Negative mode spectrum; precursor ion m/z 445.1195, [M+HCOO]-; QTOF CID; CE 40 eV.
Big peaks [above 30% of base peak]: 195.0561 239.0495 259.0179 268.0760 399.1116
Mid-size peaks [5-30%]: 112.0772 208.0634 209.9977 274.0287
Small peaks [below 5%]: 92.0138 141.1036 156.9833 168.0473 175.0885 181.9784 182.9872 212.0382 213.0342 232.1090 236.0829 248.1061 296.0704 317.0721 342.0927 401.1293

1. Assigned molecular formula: C19H20N4O4S
2. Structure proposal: CNC(=O)C1(C)CCN(S(=O)(=O)c2cnc3onc(-c4ccccc4)c3c2)C1
3. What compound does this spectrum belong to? N,3-dimethyl-1-({3-phenyl-[1,2]oxazolo[5,4-b]pyridin-5-yl}sulfonyl)pyrrolidine-3-carboxamide
